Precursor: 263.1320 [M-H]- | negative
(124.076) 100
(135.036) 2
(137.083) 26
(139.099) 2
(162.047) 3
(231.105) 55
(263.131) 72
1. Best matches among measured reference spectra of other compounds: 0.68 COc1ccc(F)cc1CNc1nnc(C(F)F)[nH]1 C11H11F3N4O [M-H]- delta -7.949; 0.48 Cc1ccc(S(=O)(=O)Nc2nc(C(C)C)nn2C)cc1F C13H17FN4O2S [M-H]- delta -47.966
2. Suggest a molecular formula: C13H17FN4O
3. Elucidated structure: COc1ccc(F)cc1CNc1nnc(C(C)C)[nH]1
4. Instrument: Bruker timsTOF Pro 2
5. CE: 20 eV
6. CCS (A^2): 164.0
